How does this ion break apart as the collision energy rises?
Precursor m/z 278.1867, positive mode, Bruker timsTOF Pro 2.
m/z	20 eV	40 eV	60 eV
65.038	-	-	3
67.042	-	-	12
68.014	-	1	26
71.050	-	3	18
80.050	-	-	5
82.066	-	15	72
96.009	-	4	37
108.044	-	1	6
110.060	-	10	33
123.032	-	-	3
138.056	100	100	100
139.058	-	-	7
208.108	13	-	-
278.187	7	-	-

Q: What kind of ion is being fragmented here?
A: [M+H]+
Q: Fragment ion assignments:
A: 208.108 C10H14N3O2+; 138.056 C7H8NO2+; 110.060 C6H8NO+; 96.009 C4H2NO2+; 82.066 C5H8N+; 68.014 C3H2NO+; 67.042 C4H5N+
Q: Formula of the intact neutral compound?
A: C15H23N3O2
Q: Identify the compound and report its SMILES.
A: CC(C)c1ocnc1C(=O)N(CCC#N)CC(C)(C)C
Q: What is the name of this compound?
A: N-(2-cyanoethyl)-N-(2,2-dimethylpropyl)-5-(propan-2-yl)-1,3-oxazole-4-carboxamide
